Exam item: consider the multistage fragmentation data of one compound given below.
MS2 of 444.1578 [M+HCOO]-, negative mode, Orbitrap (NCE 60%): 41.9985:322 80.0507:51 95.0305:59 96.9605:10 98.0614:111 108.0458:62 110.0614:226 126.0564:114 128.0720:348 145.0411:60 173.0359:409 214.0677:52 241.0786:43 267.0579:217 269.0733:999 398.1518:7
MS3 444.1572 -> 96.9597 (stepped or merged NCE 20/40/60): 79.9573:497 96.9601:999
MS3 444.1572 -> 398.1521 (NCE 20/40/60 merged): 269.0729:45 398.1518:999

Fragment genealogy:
C22H23FN3O6- -(CH2O2)-> C21H21FN3O4-
Formula	C21H22FN3O4
Smiles	NC(=O)C1(CNC(=O)c2cccc(NC(=O)c3ccc(F)cc3)c2)CCOCC1
